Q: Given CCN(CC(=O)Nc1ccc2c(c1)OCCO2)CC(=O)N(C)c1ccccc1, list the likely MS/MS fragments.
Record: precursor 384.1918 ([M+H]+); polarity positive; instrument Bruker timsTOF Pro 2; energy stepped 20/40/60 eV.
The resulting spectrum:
strong (>30%): 164.071 [C9H10NO2+] 205.134 [C12H17N2O+] 120.081 [C8H10N+] 249.124 [C13H17N2O3+]
medium (5-30%): 384.192 [C21H26N3O4+]
weak (<5%): 136.052 148.077 [C9H10NO+] 108.045 [C6H6NO+]
CCS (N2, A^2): 196.9
